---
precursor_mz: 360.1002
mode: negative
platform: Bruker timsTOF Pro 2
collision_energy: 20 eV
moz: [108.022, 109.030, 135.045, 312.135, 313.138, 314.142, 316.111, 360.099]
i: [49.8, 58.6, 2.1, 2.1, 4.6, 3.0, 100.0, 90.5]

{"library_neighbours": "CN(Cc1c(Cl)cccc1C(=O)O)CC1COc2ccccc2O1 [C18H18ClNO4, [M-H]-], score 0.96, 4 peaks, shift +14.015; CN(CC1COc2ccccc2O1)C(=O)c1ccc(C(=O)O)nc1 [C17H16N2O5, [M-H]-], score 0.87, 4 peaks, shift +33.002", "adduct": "[M-H]-", "neutral_mass": "361.1081", "candidate_formulas": "C8H18F3N9S2 (-1.1 ppm), C19H20ClNO4 (-1.7 ppm), C11H20N7O3PS (-3.1 ppm), C14H20ClN3O6 (+9.5 ppm); 100 CHNOPSFCl formulas within 10 ppm", "formula": "C19H20ClNO4", "fragments": "316.111 C18H19ClNO2-, 109.030 C6H5O2-", "neutral_losses": "CO2 (carbon dioxide) to 316.111", "smiles": "CCN(Cc1c(Cl)cccc1C(=O)O)CC1COc2ccccc2O1", "name": "3-chloro-2-({[(2,3-dihydro-1,4-benzodioxin-2-yl)methyl](ethyl)amino}methyl)benzoic acid"}
